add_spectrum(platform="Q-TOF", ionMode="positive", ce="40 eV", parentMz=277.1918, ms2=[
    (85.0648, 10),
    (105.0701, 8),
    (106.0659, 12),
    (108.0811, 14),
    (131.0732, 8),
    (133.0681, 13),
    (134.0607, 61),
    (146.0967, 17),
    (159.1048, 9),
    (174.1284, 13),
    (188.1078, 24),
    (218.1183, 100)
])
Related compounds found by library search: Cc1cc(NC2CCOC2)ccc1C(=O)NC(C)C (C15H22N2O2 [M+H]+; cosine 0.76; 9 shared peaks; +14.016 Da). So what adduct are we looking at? [M+H]+. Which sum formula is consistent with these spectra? C16H24N2O2. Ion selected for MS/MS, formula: C16H25N2O2+. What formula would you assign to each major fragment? 218.1183 C13H16NO2+; 188.1078 C12H14NO+; 174.1284 C12H16N+; 146.0967 C10H12N+; 134.0607 C8H8NO+; 108.0811 C7H10N+; 106.0659 C7H8N+; 85.0648 C5H9O+. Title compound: 2-methyl-4-[(2-methyloxolan-3-yl)amino]-N-(propan-2-yl)benzamide. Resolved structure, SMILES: Cc1cc(NC2CCOC2C)ccc1C(=O)NC(C)C.
